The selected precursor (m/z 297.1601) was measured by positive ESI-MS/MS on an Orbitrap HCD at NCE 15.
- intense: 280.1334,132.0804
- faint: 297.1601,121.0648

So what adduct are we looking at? [M+H]+
Which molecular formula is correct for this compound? C18H20N2O2
Q: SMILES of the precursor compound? COc1cccc(CC(=O)NC2Cc3ccccc3C2N)c1
